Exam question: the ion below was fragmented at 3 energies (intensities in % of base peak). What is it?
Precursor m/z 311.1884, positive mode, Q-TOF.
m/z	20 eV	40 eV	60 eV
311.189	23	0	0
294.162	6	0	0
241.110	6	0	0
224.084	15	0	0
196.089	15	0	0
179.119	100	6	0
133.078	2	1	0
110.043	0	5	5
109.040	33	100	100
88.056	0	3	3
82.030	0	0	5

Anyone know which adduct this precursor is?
[M+H]+
What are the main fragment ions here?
224.084 C10H11FN3O2+; 196.089 C9H11FN3O+; 109.040 C5H5N2O+
Formula:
C15H23FN4O2
2D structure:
CCC(CC)n1ncc(C(=O)N2CC(F)CC2C(N)=O)c1C
